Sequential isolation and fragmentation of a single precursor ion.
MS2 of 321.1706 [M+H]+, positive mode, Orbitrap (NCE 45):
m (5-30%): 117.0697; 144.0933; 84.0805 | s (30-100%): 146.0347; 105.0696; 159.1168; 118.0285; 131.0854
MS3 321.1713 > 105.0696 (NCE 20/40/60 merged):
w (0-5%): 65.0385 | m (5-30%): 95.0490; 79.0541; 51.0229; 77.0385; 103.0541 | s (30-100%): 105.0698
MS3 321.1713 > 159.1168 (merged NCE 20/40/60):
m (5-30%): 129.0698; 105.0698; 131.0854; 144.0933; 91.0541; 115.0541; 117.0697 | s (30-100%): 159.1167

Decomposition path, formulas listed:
C19H21N4O+ -(C11H12N4O)-> C8H9+
C19H21N4O+ -(C7H6N4O)-> C12H15+
What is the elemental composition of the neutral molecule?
C19H20N4O
SMILES:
Cc1ccccc1C1CCN(C(=O)c2ccc3n[nH]nc3c2)CC1
